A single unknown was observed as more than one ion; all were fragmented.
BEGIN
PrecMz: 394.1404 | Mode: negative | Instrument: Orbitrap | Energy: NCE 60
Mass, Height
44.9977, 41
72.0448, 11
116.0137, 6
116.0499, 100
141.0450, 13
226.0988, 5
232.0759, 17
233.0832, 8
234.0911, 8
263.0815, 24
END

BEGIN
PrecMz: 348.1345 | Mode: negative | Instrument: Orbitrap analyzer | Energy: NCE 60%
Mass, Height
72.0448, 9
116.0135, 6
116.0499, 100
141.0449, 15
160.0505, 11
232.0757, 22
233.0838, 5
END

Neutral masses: 349.1422 from 394.1404 as [M+HCOO]-, 349.1418 from 348.1345 as [M-H]-.
FORMULA	C20H19N3O3
FRAGMENTS	from the [M-H]- precursor, 232.0757 C16H10NO-, 141.0449 C9H5N2-, 116.0499 C8H6N-, 116.0135 C7H2NO-, 72.0448 C3H6NO-
SMILES	CNC(=O)C1Cc2c([nH]c3ccccc23)C(c2ccc3c(c2)OCO3)N1
